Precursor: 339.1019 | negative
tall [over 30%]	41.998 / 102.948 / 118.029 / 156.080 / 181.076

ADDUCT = [M+Cl]-
NEUTRAL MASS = 304.1324
CANDIDATE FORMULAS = C18H16N4O (+0.3 ppm), C10H17F5N4O (+0.8 ppm), C8H14F2N10O (+1.6 ppm), C12H23F3O3S (+1.6 ppm); 18 CHNOPSFCl formulas within 5 ppm
FORMULA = C18H16N4O
DIAGNOSTIC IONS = 41.998 = cyanate
SMILES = c1ncccc1C=NNC(=O)c1cc2cc(C)ccc2nc1C
INSTRUMENT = Orbitrap ID-X
COLLISION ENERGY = NCE 60
